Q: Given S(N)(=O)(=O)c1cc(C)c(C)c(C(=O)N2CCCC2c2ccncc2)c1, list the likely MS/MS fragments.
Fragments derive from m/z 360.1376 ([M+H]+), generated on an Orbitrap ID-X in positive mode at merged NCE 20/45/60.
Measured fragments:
80.049 13
91.054 5
93.070 11
103.054 9
120.081 22
121.065 11
130.065 5
183.081 8
184.043 12
208.112 5
210.092 9
212.038 53
222.128 6
224.144 6
235.135 5
250.123 9
252.139 34
253.134 23
279.150 5
360.137 100
